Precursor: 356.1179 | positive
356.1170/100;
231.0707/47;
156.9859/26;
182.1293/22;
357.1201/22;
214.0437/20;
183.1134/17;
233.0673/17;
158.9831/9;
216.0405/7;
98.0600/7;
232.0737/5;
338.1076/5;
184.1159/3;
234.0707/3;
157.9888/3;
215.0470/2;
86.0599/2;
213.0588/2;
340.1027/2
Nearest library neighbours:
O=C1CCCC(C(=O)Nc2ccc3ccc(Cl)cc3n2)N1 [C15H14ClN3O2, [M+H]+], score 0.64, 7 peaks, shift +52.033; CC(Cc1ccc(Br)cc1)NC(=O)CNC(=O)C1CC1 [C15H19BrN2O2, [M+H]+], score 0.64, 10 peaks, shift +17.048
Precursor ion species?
[M+H]+
Top-ranked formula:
C16H19ClFN3O3
Structure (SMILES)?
CC(CNC(=O)C1CCCC(=O)N1)NC(=O)c1ccc(F)cc1Cl
MS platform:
Bruker timsTOF Pro 2
CE:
20 eV
Collision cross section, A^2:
172.7
